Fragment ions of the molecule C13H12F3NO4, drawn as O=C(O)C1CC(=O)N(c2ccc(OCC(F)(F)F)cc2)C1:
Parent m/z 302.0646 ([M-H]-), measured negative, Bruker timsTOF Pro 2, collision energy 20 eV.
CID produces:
302.064 100 C13H11F3NO4-
258.074 62 C12H11F3NO2-
175.064 48 C10H9NO2-
99.009 28 C4H3O3-
134.025 22
272.052 22 C12H9F3NO3-
218.063 8
Collision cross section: 182.6
